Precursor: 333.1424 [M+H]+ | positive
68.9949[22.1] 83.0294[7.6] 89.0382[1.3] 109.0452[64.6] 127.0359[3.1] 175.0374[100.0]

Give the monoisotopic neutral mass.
332.1348
Which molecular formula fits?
C15H19F3N2O3
Give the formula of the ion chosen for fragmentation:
C15H20F3N2O3+
Which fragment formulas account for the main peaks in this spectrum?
175.0374 C8H6F3O+, 127.0359 C7H5F2+, 68.9949 CF3+
Which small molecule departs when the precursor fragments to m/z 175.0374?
C7H14N2O2
2D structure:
CC1(NCC(=O)O)CCN(Cc2ccc(OC(F)(F)F)cc2)C1
Instrument:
Bruker timsTOF Pro 2
CE:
60 eV
CCS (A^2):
171.9
